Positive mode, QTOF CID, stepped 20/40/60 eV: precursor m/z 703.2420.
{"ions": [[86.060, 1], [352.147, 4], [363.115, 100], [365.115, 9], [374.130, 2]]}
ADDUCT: [2M+Na]+
FORMULA: C16H21FN2O3S
SMILES: CS(=O)(=O)N1CCCC(C(=O)NC2CCc3cc(F)ccc32)C1
